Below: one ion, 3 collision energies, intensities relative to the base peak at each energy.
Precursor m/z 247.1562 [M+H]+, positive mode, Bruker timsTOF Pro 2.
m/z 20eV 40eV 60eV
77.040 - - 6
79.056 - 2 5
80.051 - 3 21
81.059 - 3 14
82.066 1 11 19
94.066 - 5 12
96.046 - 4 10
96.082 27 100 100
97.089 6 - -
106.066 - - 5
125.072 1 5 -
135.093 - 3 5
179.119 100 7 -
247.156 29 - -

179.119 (C10H15N2O+) rules the low-energy spectrum, and 96.082 (C6H10N+) rules the high-energy one.
Which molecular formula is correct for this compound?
C13H18N4O
Best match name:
5-methyl-3-({2-[(1H-pyrazol-1-yl)methyl]pyrrolidin-1-yl}methyl)-1,2-oxazole
Q: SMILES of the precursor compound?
Cc1cc(CN2CCCC2Cn2cccn2)no1
